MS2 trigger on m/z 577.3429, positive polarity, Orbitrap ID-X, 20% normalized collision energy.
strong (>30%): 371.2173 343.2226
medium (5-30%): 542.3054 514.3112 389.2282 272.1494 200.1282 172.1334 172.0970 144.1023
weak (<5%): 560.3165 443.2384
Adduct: [M+NH4]+
Formula: C26H45N3O10
Rdbe: 6
Smiles: CC(O)C(=O)NC(C(=O)OC(C(=O)NC(C(=O)OC(C)C(=O)NC(C(=O)O)C(C)C)C(C)C)C(C)C)C(C)C
